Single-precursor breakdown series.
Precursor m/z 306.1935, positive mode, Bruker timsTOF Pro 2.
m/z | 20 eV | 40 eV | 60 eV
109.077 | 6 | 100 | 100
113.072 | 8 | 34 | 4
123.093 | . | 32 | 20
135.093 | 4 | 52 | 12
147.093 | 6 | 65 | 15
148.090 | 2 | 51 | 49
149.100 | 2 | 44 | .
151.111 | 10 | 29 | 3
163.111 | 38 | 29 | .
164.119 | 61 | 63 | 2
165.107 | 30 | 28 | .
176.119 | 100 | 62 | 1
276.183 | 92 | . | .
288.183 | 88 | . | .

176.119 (C10H14N3+) is most intense at low collision energy but is overtaken by 109.077 (C6H9N2+) at high collision energy.
Adduct	[M+H]+
Fragments	288.183 C15H22N5O+; 276.183 C14H22N5O+; 176.119 C10H14N3+; 164.119 C9H14N3+; 147.093 C9H11N2+; 135.093 C8H11N2+; 123.093 C7H11N2+; 113.072 C5H9N2O+
Formula	C15H23N5O2
Smiles	Cc1c(C2OCCC2NCc2nnc(C(C)C)o2)cnn1C
